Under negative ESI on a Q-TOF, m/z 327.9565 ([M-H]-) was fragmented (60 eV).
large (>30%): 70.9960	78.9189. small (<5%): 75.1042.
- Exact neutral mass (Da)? 328.9634
- Formula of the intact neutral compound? C11H9BrFN3OS
- Fragment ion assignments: 78.9189 Br-
- What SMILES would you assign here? Cc1nnsc1C(=O)Nc1ccc(Br)c(C)c1F
